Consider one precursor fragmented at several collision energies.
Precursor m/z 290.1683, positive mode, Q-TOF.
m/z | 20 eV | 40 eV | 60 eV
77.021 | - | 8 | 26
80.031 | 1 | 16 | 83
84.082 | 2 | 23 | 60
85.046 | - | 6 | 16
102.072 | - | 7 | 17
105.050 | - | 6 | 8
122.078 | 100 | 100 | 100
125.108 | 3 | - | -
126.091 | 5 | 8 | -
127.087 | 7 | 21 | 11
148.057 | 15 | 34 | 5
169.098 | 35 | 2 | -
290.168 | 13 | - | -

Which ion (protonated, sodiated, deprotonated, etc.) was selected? [M+H]+
What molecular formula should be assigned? C13H21F2N3O2
SMILES: CC(=O)N1CCC(NC(=O)N2CCCC2C(F)F)CC1
